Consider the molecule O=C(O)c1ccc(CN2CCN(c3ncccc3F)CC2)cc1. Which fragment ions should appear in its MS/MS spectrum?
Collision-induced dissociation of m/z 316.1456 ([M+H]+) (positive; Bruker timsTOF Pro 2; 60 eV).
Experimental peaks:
76.019  43;
77.039  240;
79.055  51;
96.025  241;
98.040  54;
107.050  1000;
112.057  77;
113.051  419;
119.061  42;
125.052  74;
135.045  257;
137.052  70;
139.067  279;
151.067  24
Collision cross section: 175.4
